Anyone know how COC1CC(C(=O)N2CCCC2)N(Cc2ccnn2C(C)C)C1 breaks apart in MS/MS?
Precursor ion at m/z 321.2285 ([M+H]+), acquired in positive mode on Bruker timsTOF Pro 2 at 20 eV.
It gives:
81.046,7 <C4H5N2+>;
84.082,3 <C5H10N+>;
123.093,51 <C7H11N2+>;
197.130,7 <C10H17N2O2+>;
211.145,9 <C11H19N2O2+>;
222.161,100 <C12H20N3O+>;
279.183,3 <C14H23N4O2+>;
321.229,96 <C17H29N4O2+>
